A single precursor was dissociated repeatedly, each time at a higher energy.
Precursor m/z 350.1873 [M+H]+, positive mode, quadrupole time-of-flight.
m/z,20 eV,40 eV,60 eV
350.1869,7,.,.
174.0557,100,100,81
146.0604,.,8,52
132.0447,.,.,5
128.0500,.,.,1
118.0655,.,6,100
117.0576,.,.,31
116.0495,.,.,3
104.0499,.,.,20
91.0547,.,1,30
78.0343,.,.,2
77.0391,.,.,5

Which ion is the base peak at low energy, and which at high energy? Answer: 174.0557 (C10H8NO2+) and 118.0655 (C8H8N+), respectively.
FRAGMENTS	174.0557 C10H8NO2+; 146.0604 C9H8NO+; 118.0655 C8H8N+; 117.0576 C8H7N+; 104.0499 C7H6N+; 91.0547 C7H7+
FORMULA	C21H23N3O2
SMILES	Cc1cccc(N2CCN(C(=O)c3ccc4c(c3)CCC(=O)N4)CC2)c1
